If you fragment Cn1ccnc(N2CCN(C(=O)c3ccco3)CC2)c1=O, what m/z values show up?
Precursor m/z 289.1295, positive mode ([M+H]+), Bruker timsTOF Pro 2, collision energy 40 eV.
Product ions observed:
95.014	100	C5H3O2+
138.056	25	C7H8NO2+
152.082	13	C7H10N3O+
125.072	9	C6H9N2O+
164.072	6	C9H10NO2+
Collision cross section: 160.8
